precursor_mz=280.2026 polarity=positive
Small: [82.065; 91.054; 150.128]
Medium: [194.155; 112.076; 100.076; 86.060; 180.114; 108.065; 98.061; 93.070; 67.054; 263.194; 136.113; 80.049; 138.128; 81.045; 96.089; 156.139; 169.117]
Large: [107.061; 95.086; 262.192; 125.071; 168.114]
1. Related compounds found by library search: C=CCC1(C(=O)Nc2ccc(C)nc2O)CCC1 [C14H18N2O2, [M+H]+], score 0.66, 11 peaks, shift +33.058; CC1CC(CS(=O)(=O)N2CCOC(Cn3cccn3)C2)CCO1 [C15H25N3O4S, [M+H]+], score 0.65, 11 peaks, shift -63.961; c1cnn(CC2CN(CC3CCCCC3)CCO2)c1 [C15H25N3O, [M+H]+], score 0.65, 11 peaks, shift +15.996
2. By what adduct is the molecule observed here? [M+H]+
3. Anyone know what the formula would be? C15H25N3O2
4. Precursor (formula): C15H26N3O2+
5. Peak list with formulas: 262.192 C15H24N3O+, 107.061 C6H7N2+, 95.086 C7H11+
6. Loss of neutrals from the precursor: H2O (water) to 262.192
7. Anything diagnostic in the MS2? 100.076 = methylene-morpholinium
8. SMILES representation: C1(O)(CN2CCOC(Cn3cccn3)C2)CCCCC1
9. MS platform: Bruker timsTOF Pro 2
10. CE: 40 eV
11. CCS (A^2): 160.6
